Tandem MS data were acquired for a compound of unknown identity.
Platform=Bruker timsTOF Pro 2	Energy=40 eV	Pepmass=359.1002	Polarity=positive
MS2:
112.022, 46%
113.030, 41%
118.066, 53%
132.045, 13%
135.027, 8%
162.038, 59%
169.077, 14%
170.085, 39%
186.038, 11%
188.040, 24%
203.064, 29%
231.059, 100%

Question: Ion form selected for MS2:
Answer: [M+H]+
Question: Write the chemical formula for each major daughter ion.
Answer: 231.059 C12H11N2OS+; 118.066 C8H8N+; 112.022 C5H6NS+
Question: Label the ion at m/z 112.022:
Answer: C5H6NS+
Question: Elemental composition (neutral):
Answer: C17H18N4OS2
Question: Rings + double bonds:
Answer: 11
Question: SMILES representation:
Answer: Cc1csc(CNc2cccc(C(=O)NC(C)c3nccs3)c2)n1
